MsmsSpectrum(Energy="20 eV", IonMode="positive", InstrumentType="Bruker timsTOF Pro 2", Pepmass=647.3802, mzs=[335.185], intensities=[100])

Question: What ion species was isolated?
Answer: [2M+Na]+
Question: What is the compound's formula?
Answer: C18H24N4O
Question: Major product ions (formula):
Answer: 335.185 C18H24N4NaO+
